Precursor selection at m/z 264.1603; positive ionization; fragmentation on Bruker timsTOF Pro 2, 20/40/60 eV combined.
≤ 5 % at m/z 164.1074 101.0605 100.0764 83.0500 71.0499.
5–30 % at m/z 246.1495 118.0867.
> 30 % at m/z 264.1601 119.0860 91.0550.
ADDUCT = [M+H]+
CANDIDATE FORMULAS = C15H21NO3 (+3.3 ppm), C13H18FN5 (-6.1 ppm), C10H22ClN5O (+6.6 ppm); 9 CHNOPSFCl formulas within 10 ppm
FORMULA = C15H21NO3
FRAGMENTS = 119.0860 C9H11+; 118.0867 C5H12NO2+; 91.0550 C7H7+
SMILES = CCC(C(=O)NC1(CO)CCOC1)c1ccccc1
NAME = N-[3-(hydroxymethyl)oxolan-3-yl]-2-phenylbutanamide
